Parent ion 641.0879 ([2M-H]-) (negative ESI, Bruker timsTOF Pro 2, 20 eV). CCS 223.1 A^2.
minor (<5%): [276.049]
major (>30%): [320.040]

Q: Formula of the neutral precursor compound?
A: C15H12FNO4S
Q: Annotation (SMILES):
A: O=C(O)c1ccc(S(=O)(=O)N2CCc3ccc(F)cc32)cc1
